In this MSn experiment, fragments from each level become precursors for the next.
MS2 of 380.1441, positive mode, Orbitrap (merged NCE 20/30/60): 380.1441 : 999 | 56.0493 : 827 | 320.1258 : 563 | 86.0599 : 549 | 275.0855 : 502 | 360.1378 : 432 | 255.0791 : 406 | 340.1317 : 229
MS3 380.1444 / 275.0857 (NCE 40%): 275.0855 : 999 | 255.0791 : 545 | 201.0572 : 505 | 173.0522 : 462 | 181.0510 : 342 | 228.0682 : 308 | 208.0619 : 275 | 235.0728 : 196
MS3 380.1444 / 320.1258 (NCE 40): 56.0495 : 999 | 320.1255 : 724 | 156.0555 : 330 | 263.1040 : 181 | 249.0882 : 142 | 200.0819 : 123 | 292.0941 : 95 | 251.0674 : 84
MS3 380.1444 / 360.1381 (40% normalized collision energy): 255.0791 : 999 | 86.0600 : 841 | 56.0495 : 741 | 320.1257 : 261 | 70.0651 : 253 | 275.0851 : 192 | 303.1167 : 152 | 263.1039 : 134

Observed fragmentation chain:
C16H17F3N7O+, minus C4H8FNO gives C12H9F2N6+
C16H17F3N7O+, minus F3H3 gives C16H14N7O+
C16H17F3N7O+, minus FH gives C16H16F2N7O+
ADDUCT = [M+H]+
FORMULA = C16H16F3N7O
SMILES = c1nc(Nc2cc(NCC3CNCCO3)c(C(F)(F)F)cn2)cnc1C#N
